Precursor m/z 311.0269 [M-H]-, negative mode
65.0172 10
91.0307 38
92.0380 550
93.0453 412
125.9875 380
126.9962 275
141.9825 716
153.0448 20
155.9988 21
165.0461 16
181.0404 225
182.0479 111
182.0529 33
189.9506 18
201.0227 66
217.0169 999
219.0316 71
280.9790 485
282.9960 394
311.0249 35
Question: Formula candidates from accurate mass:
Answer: C13H13ClN2O3S (+2.0 ppm), C12H18Cl2O3S (-3.8 ppm), C11H4N8O4 (-4.4 ppm), C14H14ClO4P (+7.5 ppm), C9H17N2O4PS2 (-8.2 ppm); 93 CHNOPSFCl formulas within 10 ppm
Question: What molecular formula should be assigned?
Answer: C13H13ClN2O3S
Question: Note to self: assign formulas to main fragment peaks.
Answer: 280.9790 C11H6ClN2O3S-, 93.0453 C5H5N2-, 92.0380 C5H4N2-
Question: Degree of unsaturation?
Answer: 8
Question: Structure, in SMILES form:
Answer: CCOc1ccc(Cl)cc1S(=O)(=O)Nc1ccncc1
Question: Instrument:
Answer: Bruker timsTOF Pro 2
Question: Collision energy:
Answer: 40 eV
Question: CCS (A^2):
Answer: 164.3
